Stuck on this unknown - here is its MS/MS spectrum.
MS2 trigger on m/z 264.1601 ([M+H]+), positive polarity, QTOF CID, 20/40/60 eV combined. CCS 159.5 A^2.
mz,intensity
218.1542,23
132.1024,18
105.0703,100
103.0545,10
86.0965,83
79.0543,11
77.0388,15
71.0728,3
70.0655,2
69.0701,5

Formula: C15H21NO3
Smiles: Cc1ccccc1CC(=O)NC(C(=O)O)C(C)(C)C
